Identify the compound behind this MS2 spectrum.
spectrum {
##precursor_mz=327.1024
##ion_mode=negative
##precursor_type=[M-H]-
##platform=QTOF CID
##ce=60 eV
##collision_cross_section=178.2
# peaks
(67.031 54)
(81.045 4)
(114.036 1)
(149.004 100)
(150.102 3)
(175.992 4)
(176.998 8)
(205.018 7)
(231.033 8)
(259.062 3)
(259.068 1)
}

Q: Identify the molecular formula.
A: C17H17ClN4O
Q: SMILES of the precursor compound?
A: O=C(c1c[nH]c2cc(Cl)ccc12)N1CCCC(n2cccn2)C1
Q: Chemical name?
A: 6-chloro-3-[3-(1H-pyrazol-1-yl)piperidine-1-carbonyl]-1H-indole
